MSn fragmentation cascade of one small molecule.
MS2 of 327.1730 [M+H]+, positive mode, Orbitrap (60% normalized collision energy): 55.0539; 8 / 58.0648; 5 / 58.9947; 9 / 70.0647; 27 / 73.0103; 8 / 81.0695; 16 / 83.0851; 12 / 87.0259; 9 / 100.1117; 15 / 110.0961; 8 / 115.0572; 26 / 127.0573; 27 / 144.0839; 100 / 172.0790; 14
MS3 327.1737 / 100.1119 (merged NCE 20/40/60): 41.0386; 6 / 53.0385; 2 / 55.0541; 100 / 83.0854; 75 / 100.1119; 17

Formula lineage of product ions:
C16H27N2O3S+, minus C10H13NO3S gives C6H14N+
Q: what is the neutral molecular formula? C16H26N2O3S. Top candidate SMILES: CCC1SC(CC)C(=O)N(CC(=O)NC2CCCCC2)C1=O.
